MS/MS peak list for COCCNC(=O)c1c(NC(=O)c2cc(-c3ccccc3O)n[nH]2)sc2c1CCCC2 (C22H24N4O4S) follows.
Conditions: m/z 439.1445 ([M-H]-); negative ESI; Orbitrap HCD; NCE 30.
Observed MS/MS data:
260.1020;100
338.0946;71
421.1317;19 (C22H21N4O3S-)
439.1420;14 (C22H23N4O4S-)
118.0289;10
279.0790;6
159.0550;5
389.1051;3 (C21H17N4O2S-)
178.0318;3
295.0888;2
